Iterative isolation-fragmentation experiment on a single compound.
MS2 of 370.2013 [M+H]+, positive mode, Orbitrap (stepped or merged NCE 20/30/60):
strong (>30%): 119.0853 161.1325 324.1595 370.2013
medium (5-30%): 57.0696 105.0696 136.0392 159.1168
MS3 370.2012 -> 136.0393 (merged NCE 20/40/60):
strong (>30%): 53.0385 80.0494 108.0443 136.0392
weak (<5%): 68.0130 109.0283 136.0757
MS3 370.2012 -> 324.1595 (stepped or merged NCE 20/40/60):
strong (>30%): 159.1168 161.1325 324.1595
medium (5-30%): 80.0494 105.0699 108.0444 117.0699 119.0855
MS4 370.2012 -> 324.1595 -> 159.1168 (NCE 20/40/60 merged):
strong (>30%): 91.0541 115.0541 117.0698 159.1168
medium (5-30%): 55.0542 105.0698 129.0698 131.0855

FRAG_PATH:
C22H28NO4+ -(C15H22O2)-> C7H6NO2+
C22H28NO4+ -(C2H6O)-> C20H22NO3+ -(C8H7NO3)-> C12H15+
FORMULA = C22H27NO4
SMILES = CCOC(=O)c1cc(NC(=O)C(C)c2ccc(CC(C)C)cc2)ccc1O
